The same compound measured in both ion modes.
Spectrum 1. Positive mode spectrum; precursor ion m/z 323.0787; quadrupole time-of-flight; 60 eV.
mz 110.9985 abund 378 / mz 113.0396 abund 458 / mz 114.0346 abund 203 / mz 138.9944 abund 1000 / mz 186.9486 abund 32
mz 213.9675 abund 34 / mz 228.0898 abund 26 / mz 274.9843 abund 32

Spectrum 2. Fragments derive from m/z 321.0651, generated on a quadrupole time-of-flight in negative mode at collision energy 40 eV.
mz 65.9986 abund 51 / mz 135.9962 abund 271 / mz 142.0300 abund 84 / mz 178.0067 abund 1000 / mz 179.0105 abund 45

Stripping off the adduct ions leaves 322.0714 from 323.0787 as [M+H]+, 322.0724 from 321.0651 as [M-H]-.
- Give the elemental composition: C15H15ClN2O4
- What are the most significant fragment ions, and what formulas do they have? from the [M+H]+ precursor, 114.0346 C8H4N+, 110.9985 C6H4Cl+
- Identify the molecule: (2S)-2-{[5-(3-chlorophenyl)-1,2-oxazol-3-yl]formamido}-3-methylbutanoic acid
- What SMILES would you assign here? CC(C)C(NC(=O)c1cc(-c2cccc(Cl)c2)on1)C(=O)O
